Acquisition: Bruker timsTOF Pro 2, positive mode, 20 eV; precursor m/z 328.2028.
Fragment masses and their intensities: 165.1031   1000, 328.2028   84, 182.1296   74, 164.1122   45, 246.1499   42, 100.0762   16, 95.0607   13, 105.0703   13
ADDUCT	[M+H]+
NEUTRAL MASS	327.1947
PRECURSOR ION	C19H26N3O2+
FRAGMENTS	246.1499 C15H20NO2+, 182.1296 C9H16N3O+, 165.1031 C9H13N2O+
FORMULA	C19H25N3O2
RDBE	9
GROUPS	amide; benzene ring; pyrazole
NAME	N-[(2R,3S)-2-(1-methyl-1H-pyrazol-4-yl)oxan-3-yl]-3-phenylbutanamide
SMILES	CC(CC(=O)NC1CCCOC1c1cnn(C)c1)c1ccccc1
